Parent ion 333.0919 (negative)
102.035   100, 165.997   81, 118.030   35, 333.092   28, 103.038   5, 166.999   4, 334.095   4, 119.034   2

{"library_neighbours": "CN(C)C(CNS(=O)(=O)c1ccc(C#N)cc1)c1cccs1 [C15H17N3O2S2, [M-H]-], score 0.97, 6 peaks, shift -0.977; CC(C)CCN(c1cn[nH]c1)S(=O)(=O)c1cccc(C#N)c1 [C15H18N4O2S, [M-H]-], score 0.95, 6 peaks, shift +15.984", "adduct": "[M-H]-", "candidate_formulas": "C16H18N2O4S (+1.3 ppm), C16H16ClFN4O (-1.5 ppm), C11H25Cl2N2O3P (+3.6 ppm), C18H16F2O4 (-7.4 ppm), C16H15FN2O5 (+8.0 ppm); 85 CHNOPSFCl formulas within 10 ppm", "formula": "C16H18N2O4S", "rdbe": "9", "smiles": "N#Cc1ccccc1S(=O)(=O)N1C(C(=O)O)CC2CCCCC21", "name": "(2S,3aS,7aS)-1-(2-cyanobenzenesulfonyl)-octahydro-1H-indole-2-carboxylic acid", "instrument": "Bruker timsTOF Pro 2", "collision_energy": "stepped 20/40/60 eV", "ccs": "174.3"}
